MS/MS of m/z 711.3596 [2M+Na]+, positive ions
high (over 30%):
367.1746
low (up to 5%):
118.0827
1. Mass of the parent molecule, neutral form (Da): 344.1848
2. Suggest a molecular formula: C18H24N4O3
3. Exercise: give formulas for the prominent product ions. 367.1746 C18H24N4NaO3+
4. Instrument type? Bruker timsTOF Pro 2
5. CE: 20 eV
